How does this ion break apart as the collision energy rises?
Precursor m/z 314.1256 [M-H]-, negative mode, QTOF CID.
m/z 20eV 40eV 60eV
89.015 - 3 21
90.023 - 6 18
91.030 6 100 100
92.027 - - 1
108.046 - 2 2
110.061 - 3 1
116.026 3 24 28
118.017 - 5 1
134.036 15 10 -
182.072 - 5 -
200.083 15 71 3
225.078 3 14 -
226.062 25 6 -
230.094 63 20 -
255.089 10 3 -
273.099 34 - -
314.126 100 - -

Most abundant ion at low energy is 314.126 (C15H16N5O3-); at high energy it is 91.030 (C5H3N2-).
- Main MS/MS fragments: 273.099 C13H13N4O3-; 230.094 C12H12N3O2-; 226.062 C12H8N3O2-; 225.078 C12H9N4O-; 200.083 C11H10N3O-; 134.036 C6H4N3O-; 116.026 C6H2N3-; 91.030 C5H3N2-
- Molecular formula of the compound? C15H17N5O3
- Proposed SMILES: Cc1noc(C(NC(=O)c2ccc(C#N)[nH]2)C2CCOCC2)n1
